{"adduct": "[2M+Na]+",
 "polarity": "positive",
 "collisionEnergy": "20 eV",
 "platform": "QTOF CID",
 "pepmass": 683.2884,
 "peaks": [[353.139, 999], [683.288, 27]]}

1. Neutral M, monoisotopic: 330.1492
2. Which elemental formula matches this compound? C17H19FN4O2
3. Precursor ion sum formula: C34H38F2N8NaO4+
